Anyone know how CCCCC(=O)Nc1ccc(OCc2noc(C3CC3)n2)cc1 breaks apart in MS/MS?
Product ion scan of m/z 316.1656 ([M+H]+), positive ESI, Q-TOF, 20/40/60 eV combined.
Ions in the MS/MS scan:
**Major [>30%]** 248.140 [C13H18N3O2+] 164.083 [C8H10N3O+] 147.057 [C8H7N2O+]
**Moderate [5-30%]** 232.109 [C12H14N3O2+] 316.167 [C17H22N3O3+] 119.061 123.057 [C6H7N2O+] 94.066 [C6H8N+] 122.061 [C7H8NO+] 95.062 [C5H7N2+] 109.053 [C6H7NO+] 134.072 92.050 [C6H6N+]
**Minor [<5%]** 136.088 77.040 [C6H5+]
Collision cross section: 186.1
